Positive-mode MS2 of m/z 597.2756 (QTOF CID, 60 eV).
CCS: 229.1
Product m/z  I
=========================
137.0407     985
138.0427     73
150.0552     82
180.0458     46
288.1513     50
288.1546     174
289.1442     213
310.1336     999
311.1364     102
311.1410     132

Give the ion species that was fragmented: [2M+Na]+. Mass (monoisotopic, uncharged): 287.1434. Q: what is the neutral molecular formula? C16H18FN3O.
